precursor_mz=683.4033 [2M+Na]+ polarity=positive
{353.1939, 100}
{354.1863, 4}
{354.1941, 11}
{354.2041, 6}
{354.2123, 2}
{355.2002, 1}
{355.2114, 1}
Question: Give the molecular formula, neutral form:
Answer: C18H26N4O2
Question: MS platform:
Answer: Bruker timsTOF Pro 2
Question: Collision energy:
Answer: 20/40/60 eV combined
Question: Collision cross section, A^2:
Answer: 281.8
